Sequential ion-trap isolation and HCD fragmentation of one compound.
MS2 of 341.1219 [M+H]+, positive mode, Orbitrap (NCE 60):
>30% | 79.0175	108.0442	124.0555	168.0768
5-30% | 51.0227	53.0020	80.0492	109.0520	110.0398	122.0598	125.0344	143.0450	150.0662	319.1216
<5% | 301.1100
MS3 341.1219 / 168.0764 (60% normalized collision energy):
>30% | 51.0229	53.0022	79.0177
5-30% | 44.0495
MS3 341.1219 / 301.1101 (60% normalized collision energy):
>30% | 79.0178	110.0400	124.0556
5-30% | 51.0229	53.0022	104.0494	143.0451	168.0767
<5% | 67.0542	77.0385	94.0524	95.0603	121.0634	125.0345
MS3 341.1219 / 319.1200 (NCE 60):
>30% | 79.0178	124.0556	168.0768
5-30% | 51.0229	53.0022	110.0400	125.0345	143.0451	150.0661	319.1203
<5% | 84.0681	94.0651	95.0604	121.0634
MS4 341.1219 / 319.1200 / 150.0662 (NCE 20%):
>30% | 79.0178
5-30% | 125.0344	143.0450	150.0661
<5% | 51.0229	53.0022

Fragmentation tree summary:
C15H16F3N4O2+, minus F2H2 gives C15H14FN4O2+
1. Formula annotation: C15H15F3N4O2
2. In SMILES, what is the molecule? O=C(CCc1ccc(=O)[nH]c1)N1CCn2nc(C(F)(F)F)cc2C1
